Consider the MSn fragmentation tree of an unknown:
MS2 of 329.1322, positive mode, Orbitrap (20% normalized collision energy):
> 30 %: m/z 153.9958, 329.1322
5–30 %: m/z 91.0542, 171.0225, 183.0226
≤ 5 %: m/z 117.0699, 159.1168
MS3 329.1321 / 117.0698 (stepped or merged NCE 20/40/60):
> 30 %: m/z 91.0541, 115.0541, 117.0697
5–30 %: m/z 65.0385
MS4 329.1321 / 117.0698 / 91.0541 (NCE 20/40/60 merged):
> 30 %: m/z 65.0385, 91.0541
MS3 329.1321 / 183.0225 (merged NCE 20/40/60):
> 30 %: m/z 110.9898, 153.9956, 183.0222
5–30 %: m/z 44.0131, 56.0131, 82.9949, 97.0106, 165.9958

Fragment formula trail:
C18H21N2O2S+, minus C9H12N2O2S gives C9H9+, minus C2H2 gives C7H7+
C18H21N2O2S+, minus C11H14 gives C7H7N2O2S+
Precursor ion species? [M+H]+
Neutral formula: C18H20N2O2S
SMILES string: O=C(c1cc(C(N)=O)cs1)N1CCCC1CCc1ccccc1
